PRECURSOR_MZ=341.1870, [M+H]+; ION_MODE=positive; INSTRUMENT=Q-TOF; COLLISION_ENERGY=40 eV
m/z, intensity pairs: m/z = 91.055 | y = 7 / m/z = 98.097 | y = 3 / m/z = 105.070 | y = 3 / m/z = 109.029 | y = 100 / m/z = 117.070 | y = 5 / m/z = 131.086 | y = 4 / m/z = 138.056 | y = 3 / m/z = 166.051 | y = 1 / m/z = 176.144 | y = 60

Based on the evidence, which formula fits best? C20H24N2O3. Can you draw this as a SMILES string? Cc1occc1C(=O)NCC(=O)N1CCCC(c2ccccc2)CC1.
